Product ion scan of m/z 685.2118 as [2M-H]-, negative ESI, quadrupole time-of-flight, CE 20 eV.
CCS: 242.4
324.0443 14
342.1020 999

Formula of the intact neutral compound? C15H21NO6S
Annotate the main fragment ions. 342.1020 C15H20NO6S-
